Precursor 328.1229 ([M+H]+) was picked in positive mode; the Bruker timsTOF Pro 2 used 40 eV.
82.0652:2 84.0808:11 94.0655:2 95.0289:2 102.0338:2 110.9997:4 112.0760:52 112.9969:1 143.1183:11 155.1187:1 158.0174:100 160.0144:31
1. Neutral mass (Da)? 327.1150
2. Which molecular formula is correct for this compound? C15H19ClFN3O2
3. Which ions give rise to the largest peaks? 158.0174 C7H6ClFN+, 143.1183 C7H15N2O+, 112.0760 C6H10NO+, 110.9997 C6H4Cl+, 84.0808 C5H10N+
4. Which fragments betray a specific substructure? 84.0808 = tetrahydropyridinium (piperidine type)
5. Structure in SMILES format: C1CN(C(=O)CNc2c(F)cccc2Cl)CCC1C(=O)NC
